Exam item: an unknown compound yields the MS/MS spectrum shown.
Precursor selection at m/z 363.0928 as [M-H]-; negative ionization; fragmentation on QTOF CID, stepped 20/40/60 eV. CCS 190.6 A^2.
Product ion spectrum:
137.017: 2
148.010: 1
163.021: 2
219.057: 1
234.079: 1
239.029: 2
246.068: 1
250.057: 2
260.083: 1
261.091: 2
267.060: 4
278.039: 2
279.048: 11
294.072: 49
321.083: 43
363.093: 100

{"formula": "C19H16N4O2S", "smiles": "CC(=O)Nc1nc2ccc(NC(=O)c3cn(C)c4ccccc34)cc2s1"}
